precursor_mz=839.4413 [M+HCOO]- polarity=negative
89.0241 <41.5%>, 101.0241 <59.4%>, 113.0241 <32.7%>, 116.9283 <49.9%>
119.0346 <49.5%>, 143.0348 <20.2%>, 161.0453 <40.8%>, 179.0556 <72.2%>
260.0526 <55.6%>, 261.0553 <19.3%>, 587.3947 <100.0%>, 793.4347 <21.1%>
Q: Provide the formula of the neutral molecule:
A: C42H66O14
Q: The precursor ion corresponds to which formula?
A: C43H67O16-
Q: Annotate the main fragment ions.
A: 587.3947 C35H55O7-; 179.0556 C6H11O6-; 119.0346 C4H7O4-; 101.0241 C4H5O3-; 89.0241 C3H5O3-
Q: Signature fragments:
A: 113.0241 = hexuronic-acid or hexose ring fragment
Q: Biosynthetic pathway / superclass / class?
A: Terpenoids > Triterpenoids > Ursane and Taraxastane triterpenoids
Q: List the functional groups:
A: carboxylic acid, ester, alcohol, glycoside
Q: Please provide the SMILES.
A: CC1CCC2(C(=O)OC3OC(CO)C(O)C(O)C3O)CCC3(C(=O)O)C(=CCC4C5(C)CCC(OC6OC(C)C(O)C(O)C6O)C(C)(C)C5CCC43C)C2C1C
Q: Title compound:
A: Quinovic acid 3-O-(6-deoxy-beta-D-glucopyranoside) 28-O-beta-D-glucopyranosyl ester
Q: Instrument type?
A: Orbitrap ID-X
Q: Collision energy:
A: NCE 15%
